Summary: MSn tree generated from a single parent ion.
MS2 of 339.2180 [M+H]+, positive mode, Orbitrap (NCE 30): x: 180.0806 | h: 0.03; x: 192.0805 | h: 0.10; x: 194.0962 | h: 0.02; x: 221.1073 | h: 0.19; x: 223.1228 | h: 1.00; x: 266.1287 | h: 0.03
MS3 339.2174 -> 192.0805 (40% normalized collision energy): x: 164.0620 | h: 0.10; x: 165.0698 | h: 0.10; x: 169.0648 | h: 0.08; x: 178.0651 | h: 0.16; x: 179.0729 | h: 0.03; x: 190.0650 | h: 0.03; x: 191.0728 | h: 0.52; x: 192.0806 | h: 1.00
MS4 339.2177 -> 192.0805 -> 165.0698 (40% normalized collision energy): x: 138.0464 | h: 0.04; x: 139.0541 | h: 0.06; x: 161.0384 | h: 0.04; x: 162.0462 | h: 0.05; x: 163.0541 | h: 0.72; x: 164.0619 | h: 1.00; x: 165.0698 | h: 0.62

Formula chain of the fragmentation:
C20H27N4O+ -(C6H17N3O)-> C14H10N+ -(CHN)-> C13H9+
1. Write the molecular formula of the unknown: C20H26N4O
2. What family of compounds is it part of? Organoheterocyclic compounds > Quinolines and derivatives > Indoloquinolines
3. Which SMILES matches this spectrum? CCN(CC)C(=O)NC1C=C2c3cccc4[nH]cc(c34)CC2N(C)C1
4. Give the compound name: Lisuride
